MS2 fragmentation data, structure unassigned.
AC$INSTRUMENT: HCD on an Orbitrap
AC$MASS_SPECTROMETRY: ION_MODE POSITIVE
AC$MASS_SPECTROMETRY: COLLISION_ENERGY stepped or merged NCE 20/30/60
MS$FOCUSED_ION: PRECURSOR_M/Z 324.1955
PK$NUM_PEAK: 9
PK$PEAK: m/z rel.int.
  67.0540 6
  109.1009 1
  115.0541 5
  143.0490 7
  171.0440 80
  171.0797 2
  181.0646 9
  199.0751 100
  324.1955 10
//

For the [M+H]+ case the neutral comes to 324.1955 - 1.0073 = 323.1882 Da.
12 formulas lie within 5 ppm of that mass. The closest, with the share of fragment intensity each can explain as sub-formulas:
C11H23F2N7O2 +0.3 ppm, 56%
C21H25NO2 -0.9 ppm, 99%
C12H27FN5O2P -1.3 ppm, 94%
C13H27ClFN5O -1.8 ppm, 89%
C21H25NO2 was retained as the molecular formula: -0.9 ppm, RDBE 10, best fragment agreement.
Diagnostic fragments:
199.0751 C13H11O2+, loss of C8H15N
181.0646 C13H9O+, loss of C8H17NO
171.0440 C11H7O2+, loss of C10H19N
143.0490 C10H7O+, loss of C11H19NO
115.0541 C9H7+, loss of C12H19NO2
67.0540 C5H7+, loss of C16H19NO2
Assign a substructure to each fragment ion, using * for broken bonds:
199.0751 *C(=O)c1c(OCC)ccc2ccccc12
171.0440 *Oc1ccc2ccccc2c1C(*)=O
143.0490 *Oc1ccc2ccccc2c1*
Best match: CCOc1ccc2ccccc2c1C(=O)NCCC1=CCCCC1 [C21H25NO2]
